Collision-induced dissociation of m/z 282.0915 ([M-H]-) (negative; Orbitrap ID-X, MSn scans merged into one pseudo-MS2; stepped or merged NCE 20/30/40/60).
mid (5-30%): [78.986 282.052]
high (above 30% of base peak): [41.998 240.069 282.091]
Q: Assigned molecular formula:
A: C12H17N3O3S
Q: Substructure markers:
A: 41.998 = cyanate
Q: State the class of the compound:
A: Prenol lipids / Monoterpenoids
Q: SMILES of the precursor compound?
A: CC(C)c1ccc(C(=O)N=C(N)N)cc1S(C)(=O)=O
